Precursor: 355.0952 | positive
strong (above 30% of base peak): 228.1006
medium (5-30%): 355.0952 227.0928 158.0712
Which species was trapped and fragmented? [M+H]+. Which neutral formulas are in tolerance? C24H15FS (+0.2 ppm), C17H23O2PS2 (+0.6 ppm), C18H15ClN4O2 (-1.2 ppm); 60 CHNOPSFCl formulas within 5 ppm. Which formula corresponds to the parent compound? C18H15ClN4O2. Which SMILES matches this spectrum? CC(Oc1cccc(Cl)c1)c1nc(-c2ccc3ncn(C)c3c2)no1. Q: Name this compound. 6-{5-[1-(3-CHLOROPHENOXY)ETHYL]-1,2,4-OXADIAZOL-3-YL}-1-METHYL-1H-1,3-BENZODIAZOLE. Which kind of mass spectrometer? Orbitrap ID-X. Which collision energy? NCE 30%.
